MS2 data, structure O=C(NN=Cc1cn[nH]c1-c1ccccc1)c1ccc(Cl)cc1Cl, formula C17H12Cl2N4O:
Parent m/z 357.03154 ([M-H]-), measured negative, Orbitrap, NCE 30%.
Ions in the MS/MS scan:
#Product m/z;Rel. Int. [%];Ion
41.99799;24;CNO-
167.00081;42;
168.05577;62;C10H6N3-
170.07146;9;C10H8N3-
211.06157;14;C11H7N4O-
218.01163;10;
321.05374;100;C17H10ClN4O-
357.03064;15;C17H11Cl2N4O-
